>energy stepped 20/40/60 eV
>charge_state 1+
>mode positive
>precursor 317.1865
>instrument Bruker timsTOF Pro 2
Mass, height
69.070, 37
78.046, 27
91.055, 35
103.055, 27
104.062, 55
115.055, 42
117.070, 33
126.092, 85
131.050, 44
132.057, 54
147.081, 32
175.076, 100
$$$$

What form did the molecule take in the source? [M+H]+
Formula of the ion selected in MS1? C18H25N2O3+
Which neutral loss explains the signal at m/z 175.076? C7H14N2O
Provide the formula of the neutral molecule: C18H24N2O3
double_bond_equivalents: 8
Suggested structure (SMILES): N(Cc1ccc(OC)c(OCC#C)c1)C(=O)N(C)CC1CCC1
